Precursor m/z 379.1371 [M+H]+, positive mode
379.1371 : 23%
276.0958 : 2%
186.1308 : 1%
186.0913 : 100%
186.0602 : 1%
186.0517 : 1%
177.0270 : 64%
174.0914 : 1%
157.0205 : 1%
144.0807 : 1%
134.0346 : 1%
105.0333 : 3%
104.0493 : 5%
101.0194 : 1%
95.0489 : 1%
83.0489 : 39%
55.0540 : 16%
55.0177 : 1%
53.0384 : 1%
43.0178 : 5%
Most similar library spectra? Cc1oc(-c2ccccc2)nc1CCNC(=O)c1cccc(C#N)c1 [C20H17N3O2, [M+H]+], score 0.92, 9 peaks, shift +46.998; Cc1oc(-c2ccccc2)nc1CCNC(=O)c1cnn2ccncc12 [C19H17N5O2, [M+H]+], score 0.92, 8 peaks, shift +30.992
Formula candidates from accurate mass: C16H22N6OS2 (+0.5 ppm), C18H17F3N4O2 (-1.4 ppm), C14H24FN4O3PS (+2.0 ppm), C15H27ClN4OS2 (-4.4 ppm); 64 CHNOPSFCl formulas within 5 ppm
From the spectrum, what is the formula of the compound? C18H17F3N4O2
Fragmentation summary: 186.0913 C12H12NO+; 177.0270 C6H4F3N2O+; 43.0178 C2H3O+
What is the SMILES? c1ccccc1-c1nc(CCNC(=O)c2cn(C)nc2C(F)(F)F)c(C)o1
Instrument: Orbitrap ID-X
Which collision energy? merged NCE 20/30/60
